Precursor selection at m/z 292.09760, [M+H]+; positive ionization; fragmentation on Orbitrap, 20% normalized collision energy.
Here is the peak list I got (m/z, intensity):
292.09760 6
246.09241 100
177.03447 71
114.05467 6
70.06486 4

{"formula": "C15H14FNO4", "groups": "carboxylic acid, amide, benzene ring, pyrrolidine, furan, aryl fluoride", "smiles": "Cc1c(C(=O)N2CCCC2C(=O)O)oc2c(F)cccc12"}
